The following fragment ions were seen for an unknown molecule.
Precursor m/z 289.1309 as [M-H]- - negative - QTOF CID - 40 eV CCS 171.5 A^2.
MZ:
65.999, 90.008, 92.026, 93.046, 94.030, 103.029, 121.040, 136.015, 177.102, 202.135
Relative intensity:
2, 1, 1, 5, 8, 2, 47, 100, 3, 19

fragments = 136.015 C5H2N3O2-; 121.040 C6H5N2O-; 93.046 C5H5N2-
formula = C14H18N4O3
smiles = C(CC(=O)NC1CCCCC1)n1cc(C#N)c(=O)[nH]c1=O
